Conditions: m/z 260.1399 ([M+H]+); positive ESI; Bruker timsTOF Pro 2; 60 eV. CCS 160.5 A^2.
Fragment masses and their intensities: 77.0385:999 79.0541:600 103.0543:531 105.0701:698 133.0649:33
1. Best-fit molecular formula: C14H17N3O2
2. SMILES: Cc1cc(C)cc(C(=O)N(C)CCc2ncon2)c1
